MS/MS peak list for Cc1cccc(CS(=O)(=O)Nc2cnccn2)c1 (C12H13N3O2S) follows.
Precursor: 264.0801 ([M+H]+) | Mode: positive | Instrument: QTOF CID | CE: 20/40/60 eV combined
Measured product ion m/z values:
77.0395	163	C6H5+
79.0551	143	C6H7+
82.0534	34
103.0550	100	C8H7+
105.0705	999	C8H9+
108.0571	82
173.1076	63
200.1191	794
